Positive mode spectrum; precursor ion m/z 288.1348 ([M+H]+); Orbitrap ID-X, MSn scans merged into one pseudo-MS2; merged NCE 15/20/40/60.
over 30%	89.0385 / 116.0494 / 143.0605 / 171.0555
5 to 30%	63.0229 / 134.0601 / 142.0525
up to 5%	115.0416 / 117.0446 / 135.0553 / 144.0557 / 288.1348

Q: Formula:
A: C15H17N3O3
Q: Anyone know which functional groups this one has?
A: carboxylic acid; amide; benzene ring; pyrazole
Q: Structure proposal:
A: O=C(O)CCCCNC(=O)c1ccc(-c2ccn[nH]2)cc1
Q: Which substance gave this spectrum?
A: 5-(4-(1h-pyrazol-5-yl)benzamido)pentanoic acid
